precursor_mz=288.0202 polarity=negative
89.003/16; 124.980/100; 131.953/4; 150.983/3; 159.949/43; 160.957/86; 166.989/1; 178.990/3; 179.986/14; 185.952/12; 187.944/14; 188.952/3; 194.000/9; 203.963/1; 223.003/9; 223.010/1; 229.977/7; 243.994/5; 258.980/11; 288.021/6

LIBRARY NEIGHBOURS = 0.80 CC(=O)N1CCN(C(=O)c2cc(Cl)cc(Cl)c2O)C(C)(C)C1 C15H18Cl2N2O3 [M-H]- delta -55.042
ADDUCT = [M-H]-
FORMULA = C12H13Cl2NO3
FRAGMENTS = 258.980 C10H7Cl2NO3-, 187.944 C7H2Cl2O2-, 185.952 C7H2Cl2NO-, 179.986 C8H3ClNO2-, 160.957 C6H3Cl2O-, 159.949 C6H2Cl2O-, 124.980 C6H2ClO-, 89.003 C6HO-
RDBE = 6
SMILES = CC(O)C1(NC(=O)c2cc(Cl)cc(Cl)c2O)CC1
INSTRUMENT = Bruker timsTOF Pro 2
COLLISION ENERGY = 40 eV
CCS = 162.2
